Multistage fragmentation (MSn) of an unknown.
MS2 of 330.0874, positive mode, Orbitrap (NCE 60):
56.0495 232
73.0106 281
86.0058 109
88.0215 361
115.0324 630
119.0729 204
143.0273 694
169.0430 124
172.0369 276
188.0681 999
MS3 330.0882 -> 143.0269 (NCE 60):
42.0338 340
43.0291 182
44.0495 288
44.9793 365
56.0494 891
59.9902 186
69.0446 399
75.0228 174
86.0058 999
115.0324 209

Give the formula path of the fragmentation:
C14H15F3N3OS+ -(C9H8F3N)-> C5H7N2OS+
{"adduct": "[M+H]+", "formula": "C14H14F3N3OS", "smiles": "O=C1CSC(N2CCN(c3cccc(C(F)(F)F)c3)CC2)=N1"}
